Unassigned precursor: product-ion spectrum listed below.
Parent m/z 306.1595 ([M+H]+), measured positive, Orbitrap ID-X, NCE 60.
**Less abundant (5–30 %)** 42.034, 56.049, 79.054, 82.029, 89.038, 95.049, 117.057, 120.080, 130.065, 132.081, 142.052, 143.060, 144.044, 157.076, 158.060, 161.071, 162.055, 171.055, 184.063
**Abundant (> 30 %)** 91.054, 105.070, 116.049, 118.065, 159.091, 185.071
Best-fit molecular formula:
C19H19N3O
Substructures:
amide, benzene ring, pyrazole
Please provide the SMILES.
Cc1ccc(C)c(NC(=O)c2cc(C)nn2-c2ccccc2)c1
Molecule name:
N-(2,5-dimethylphenyl)-3-methyl-1-phenyl-1H-pyrazole-5-carboxamide
